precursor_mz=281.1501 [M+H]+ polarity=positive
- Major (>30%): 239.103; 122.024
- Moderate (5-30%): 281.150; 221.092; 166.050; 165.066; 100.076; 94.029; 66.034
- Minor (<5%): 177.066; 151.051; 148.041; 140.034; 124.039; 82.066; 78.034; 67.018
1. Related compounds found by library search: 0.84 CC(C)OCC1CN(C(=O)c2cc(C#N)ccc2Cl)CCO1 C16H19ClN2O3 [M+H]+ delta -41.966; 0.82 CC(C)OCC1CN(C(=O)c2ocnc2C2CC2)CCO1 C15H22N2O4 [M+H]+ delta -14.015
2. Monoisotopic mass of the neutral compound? 280.1423
3. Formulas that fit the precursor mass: C14H20N2O4 (+1.8 ppm), C15H16N6 (-2.9 ppm), C13H25ClO4 (-4.7 ppm), C15H21FN2S (+6.7 ppm), C14H20F4O (-7.9 ppm); 18 CHNOPSFCl formulas within 10 ppm
4. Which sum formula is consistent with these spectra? C14H20N2O4
5. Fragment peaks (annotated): 239.103 C11H15N2O4+, 122.024 C6H4NO2+, 94.029 C5H4NO+
6. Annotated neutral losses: C3H6 (propene) to 239.103
7. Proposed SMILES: CC(C)OCC1CN(C(=O)c2cc[nH]c(=O)c2)CCO1
8. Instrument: Bruker timsTOF Pro 2
9. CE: stepped 20/40/60 eV
10. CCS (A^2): 168.8
